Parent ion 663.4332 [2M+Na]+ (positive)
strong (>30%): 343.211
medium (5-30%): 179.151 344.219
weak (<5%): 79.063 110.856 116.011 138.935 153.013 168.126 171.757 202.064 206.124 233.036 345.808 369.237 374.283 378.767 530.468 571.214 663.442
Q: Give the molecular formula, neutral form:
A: C17H28N4O2
Q: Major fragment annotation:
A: 343.211 C17H28N4NaO2+; 179.151 C9H20N2Na+
Q: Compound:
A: 3-(2-ethoxypyridin-3-yl)-1-(2,2,6,6-tetramethylpiperidin-4-yl)urea
Q: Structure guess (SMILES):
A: CCOc1ncccc1NC(=O)NC1CC(C)(C)NC(C)(C)C1
Q: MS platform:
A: Bruker timsTOF Pro 2
Q: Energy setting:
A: stepped 20/40/60 eV
Q: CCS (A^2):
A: 269.2
